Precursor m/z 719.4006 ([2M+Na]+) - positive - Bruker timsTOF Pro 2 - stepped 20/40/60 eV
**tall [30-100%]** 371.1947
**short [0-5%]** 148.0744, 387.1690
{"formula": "C19H28N2O4", "smiles": "CC1CC(C(=O)O)CN(C(=O)NCCc2ccc(OC(C)C)cc2)C1"}
